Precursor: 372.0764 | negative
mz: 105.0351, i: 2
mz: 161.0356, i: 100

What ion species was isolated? [M-H]-. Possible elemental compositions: C14H23ClF2NO2PS (-1.9 ppm), C18H16ClN3O4 (+2.0 ppm), C14H9F2N9O2 (-2.8 ppm), C7H17ClF4N7O2P (+8.2 ppm); 133 CHNOPSFCl formulas within 10 ppm. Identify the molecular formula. C18H16ClN3O4. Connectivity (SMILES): COc1ccc(Cl)cc1NC(=O)CCn1[nH]c(=O)c2ccccc2c1=O. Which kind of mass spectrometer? Bruker timsTOF Pro 2. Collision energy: 20/40/60 eV combined. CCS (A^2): 184.5.
